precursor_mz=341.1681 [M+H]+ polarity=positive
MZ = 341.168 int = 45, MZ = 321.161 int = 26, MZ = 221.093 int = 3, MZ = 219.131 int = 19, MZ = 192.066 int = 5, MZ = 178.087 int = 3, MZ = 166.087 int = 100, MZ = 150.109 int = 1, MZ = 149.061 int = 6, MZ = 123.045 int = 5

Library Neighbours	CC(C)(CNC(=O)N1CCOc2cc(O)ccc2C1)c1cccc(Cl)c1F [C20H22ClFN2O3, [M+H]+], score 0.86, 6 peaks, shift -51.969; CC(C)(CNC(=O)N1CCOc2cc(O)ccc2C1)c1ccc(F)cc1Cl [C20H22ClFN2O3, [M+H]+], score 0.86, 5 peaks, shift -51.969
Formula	C17H22F2N2O3
Groups	phenol; urea; benzene ring
Smiles	O=C(NCC1CCCCC1(F)F)N1CCOc2cc(O)ccc2C1
Instrument	Bruker timsTOF Pro 2
Collision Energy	20 eV
Ccs	173.2
